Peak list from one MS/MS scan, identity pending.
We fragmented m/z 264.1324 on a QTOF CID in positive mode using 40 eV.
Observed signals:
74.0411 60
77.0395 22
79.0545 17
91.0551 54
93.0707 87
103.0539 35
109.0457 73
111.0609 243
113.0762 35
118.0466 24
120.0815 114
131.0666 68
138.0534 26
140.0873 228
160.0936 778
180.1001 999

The [M+H]+ assignment implies a neutral mass of 264.1324 - 1.0073 = 263.1251 Da.
Filtering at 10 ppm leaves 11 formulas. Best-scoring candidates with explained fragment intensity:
C11H16F3N3O +2.2 ppm, 99%
C9H13N9O +3.1 ppm, 78%
C11H19F2N3S -6.3 ppm, 63%
C14H15F2N3 +6.5 ppm, 64%
With C11H16F3N3O, the peak at m/z 111.0609 becomes C7H8F+; with C9H13N9O it stays unassigned.
Formula C11H16F3N3O matches the most product ion signal (+2.2 ppm, 4 rings plus double bonds).
Reading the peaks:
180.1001 C8H13F3N+, loss of C3H4N2O
160.0936 C8H12F2N+, loss of C3H5FN2O
140.0873 C8H11FN+, loss of C3H6F2N2O
131.0666 C7H9F2+, loss of C4H8FN3O
113.0762 C7H10F+, loss of C4H7F2N3O
111.0609 C7H8F+, loss of C4H9F2N3O
The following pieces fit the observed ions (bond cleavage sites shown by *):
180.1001 *CN1CCC(C(F)(F)F)C1(C)C
Confirmed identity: 5-{[2,2-dimethyl-3-(trifluoromethyl)pyrrolidin-1-yl]methyl}-3-methyl-1,2,4-oxadiazole, C11H16F3N3O, Cc1noc(CN2CCC(C(F)(F)F)C2(C)C)n1
